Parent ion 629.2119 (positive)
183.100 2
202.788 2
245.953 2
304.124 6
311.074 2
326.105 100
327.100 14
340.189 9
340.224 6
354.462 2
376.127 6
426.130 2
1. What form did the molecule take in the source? [2M+Na]+
2. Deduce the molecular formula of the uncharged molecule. C17H13N5O
3. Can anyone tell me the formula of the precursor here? C34H26N10NaO2+
4. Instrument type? Bruker timsTOF Pro 2
5. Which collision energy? 20 eV
6. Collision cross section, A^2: 291.2
